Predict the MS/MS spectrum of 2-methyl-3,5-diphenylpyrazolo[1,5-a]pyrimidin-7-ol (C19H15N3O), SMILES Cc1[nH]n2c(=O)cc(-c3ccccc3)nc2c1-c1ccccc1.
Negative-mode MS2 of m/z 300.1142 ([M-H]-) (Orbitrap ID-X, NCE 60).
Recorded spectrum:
• 41.9983 (rel. 3) = CNO-
• 101.0396 (rel. 4)
• 117.0346 (rel. 4)
• 130.0663 (rel. 6)
• 142.0663 (rel. 13)
• 155.0616 (rel. 18)
• 170.0614 (rel. 7)
• 171.0564 (rel. 4)
• 198.0676 (rel. 9)
• 244.1135 (rel. 4)
• 257.0856 (rel. 12)
• 259.0882 (rel. 5)
• 273.1041 (rel. 22)
• 284.0838 (rel. 17) = C18H10N3O-
• 300.1152 (rel. 100) = C19H14N3O-
